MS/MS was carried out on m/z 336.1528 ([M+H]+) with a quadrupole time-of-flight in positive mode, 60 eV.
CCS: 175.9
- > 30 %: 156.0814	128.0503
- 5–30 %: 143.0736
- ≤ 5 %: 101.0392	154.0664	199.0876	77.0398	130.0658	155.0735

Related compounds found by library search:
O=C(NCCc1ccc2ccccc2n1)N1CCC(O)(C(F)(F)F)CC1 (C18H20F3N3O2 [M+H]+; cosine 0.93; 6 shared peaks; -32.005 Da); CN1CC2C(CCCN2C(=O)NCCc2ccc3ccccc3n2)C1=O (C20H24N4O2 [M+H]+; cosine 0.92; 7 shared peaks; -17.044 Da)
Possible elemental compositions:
C17H19F2N3O2 (+3.0 ppm), C22H22ClN (+4.3 ppm), C19H26ClNS (-5.7 ppm), C12H17F4N7 (-7.9 ppm), C16H27ClFNOS (-9.2 ppm); 43 CHNOPSFCl formulas within 10 ppm
Composition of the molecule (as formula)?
C17H19F2N3O2
What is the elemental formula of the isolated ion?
C17H20F2N3O2+
What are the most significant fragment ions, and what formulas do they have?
128.0503 C6H7FNO+; 101.0392 C5H6FO+
Proposed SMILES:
O=C(NCCc1ccc2ccccc2n1)N1CC(F)(F)CC1CO
